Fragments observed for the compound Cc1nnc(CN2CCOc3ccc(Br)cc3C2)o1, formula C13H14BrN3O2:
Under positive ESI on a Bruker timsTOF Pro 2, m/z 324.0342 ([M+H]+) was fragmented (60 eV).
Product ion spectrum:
strong (>30%): 131.0499 [C9H7O+] 132.0574 [C7H6N3+] 160.0764 [C10H10NO+] 184.9603 [C7H6BrO+]
medium (5-30%): 78.0470 [C6H6+] 90.0468 [C7H6+] 91.0546 [C7H7+] 104.0627 [C8H8+] 105.0701 [C8H9+] 106.0418 [C5H4N3+] 134.0725 [C7H8N3+] 156.9653 [C6H6Br+] 168.9657 [C7H6Br+] 240.0025 [C10H11BrNO+]
